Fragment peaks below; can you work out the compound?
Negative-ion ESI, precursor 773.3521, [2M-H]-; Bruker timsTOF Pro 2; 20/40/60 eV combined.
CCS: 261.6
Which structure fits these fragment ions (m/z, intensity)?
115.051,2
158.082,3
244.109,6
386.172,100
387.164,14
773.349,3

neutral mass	387.1794
precursor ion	C40H49N6O10-
fragments	386.172 C20H24N3O5-; 244.109 C13H14N3O2-
formula	C20H25N3O5
rdbe	10
groups	carboxylic acid, amide, benzene ring, indole
smiles	CC(=O)NC(Cc1c[nH]c2ccccc12)C(=O)NCC1(C(=O)O)CCOCC1
name	4-{[2-acetamido-3-(1H-indol-3-yl)propanamido]methyl}oxane-4-carboxylic acid
